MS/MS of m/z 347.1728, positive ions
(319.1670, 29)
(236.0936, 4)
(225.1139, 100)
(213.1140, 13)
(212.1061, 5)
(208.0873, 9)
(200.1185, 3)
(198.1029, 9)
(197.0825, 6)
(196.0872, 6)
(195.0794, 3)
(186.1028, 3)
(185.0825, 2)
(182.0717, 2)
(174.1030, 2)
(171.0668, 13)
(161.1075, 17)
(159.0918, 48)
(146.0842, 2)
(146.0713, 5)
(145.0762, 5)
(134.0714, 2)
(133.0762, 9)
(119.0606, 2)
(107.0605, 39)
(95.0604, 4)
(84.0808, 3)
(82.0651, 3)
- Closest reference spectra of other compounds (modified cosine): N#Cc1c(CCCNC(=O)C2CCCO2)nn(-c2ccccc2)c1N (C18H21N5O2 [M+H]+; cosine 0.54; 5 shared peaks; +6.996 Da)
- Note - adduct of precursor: [M+H]+
- Top-ranked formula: C18H18N8
- Elemental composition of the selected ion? C18H19N8+
- Key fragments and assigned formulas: 161.1075 C10H13N2+, 159.0918 C10H11N2+, 107.0605 C6H7N2+
- Identify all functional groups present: benzene ring; pyridine; pyrrolidine
- Best-matching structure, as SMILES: c1ccc(NCC2CCN(c3nc4ccccc4n4nnnc34)C2)nc1
- Instrument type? Orbitrap ID-X
- CE: 30% (normalized)
